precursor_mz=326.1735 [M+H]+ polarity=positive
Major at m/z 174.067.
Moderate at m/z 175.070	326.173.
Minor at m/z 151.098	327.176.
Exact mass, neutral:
325.1651
Anyone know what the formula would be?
C16H19N7O
Formula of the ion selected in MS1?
C16H20N7O+
Which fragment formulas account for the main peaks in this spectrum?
174.067 C9H8N3O+
Tentative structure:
Cc1nn(C)c2ncc(C(=O)N3CCCCC3c3nc[nH]n3)cc12
What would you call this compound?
1-{1,3-dimethyl-1H-pyrazolo[3,4-b]pyridine-5-carbonyl}-2-(1H-1,2,4-triazol-3-yl)piperidine
MS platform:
Bruker timsTOF Pro 2
CE:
20 eV
CCS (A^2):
179.7
